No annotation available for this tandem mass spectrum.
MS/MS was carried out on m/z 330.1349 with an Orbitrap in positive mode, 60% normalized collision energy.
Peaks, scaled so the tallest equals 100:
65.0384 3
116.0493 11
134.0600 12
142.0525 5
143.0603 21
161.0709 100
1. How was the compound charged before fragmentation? [M+H]+
2. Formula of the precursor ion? C19H16N5O+
3. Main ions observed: 143.0603 C9H7N2+; 142.0525 C9H6N2+; 116.0493 C8H6N+
4. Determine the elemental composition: C19H15N5O
5. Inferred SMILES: c1cccc2c1nc1n2CCN1C(=O)c1cc(-n2cccc2)ccn1
